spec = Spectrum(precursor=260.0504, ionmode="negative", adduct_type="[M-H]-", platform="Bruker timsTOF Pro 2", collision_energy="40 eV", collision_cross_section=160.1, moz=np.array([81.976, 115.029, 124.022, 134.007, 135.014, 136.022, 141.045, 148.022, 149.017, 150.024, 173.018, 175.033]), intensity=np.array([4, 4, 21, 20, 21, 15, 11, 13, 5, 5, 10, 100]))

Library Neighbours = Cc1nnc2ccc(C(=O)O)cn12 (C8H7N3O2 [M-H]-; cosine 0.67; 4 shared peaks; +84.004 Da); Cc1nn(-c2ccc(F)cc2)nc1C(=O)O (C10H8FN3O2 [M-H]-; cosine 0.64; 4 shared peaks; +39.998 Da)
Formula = C12H11N3O2S
Fragments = 175.033 C9H7N2S-; 173.018 C9H5N2S-; 150.024 C7H6N2S-; 149.017 C7H5N2S-; 136.022 C7H6NS-; 135.014 C7H5NS-; 134.007 C7H4NS-; 124.022 C6H6NS-
Smiles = Cc1cc(C(=O)Nc2sc(C)c(C)c2C#N)on1
Name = N-(3-cyano-4,5-dimethylthiophen-2-yl)-3-methyl-1,2-oxazole-5-carboxamide
